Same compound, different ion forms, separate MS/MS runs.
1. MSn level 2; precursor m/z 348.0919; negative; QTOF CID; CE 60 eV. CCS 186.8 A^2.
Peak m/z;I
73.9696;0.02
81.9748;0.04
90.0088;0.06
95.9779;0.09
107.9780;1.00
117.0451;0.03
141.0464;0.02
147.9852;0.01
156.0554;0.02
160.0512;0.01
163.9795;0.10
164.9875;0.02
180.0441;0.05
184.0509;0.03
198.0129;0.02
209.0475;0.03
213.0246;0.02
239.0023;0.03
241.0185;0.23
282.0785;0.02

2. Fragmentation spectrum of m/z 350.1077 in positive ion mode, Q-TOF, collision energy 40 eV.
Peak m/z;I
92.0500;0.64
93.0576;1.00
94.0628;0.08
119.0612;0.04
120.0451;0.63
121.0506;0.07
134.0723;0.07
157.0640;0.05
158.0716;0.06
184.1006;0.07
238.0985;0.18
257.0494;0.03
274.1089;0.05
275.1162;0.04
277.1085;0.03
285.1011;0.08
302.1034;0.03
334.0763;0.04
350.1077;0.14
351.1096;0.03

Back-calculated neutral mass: 349.0992 from 348.0919 as [M-H]-, 349.1004 from 350.1077 as [M+H]+.
Question: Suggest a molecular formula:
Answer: C18H15N5OS
Question: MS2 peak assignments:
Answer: from the [M+H]+ precursor, 285.1011 C17H11N5+, 274.1089 C16H12N5+, 120.0451 C7H6NO+, 93.0576 C6H7N+, 92.0500 C6H6N+
Question: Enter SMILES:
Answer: CSc1nn(-c2ccccc2)c(NC(=O)c2ccnc(C)c2)c1C#N
